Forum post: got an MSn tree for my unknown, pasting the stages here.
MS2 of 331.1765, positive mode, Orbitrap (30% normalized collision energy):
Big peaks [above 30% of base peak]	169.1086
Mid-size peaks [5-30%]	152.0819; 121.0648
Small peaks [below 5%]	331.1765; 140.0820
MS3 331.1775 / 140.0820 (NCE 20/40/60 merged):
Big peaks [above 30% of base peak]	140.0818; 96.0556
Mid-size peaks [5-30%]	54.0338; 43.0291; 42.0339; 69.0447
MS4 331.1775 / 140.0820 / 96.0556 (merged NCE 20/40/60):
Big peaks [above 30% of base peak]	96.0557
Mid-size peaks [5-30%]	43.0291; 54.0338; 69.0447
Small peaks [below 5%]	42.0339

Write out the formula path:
C17H23N4O3+, minus C11H13NO2 gives C6H10N3O+, minus C2H4O gives C4H6N3+
{"adduct": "[M+H]+", "formula": "C17H22N4O3", "smiles": "COc1ccccc1CCC(=O)NCc1nnc2n1CCOCC2"}
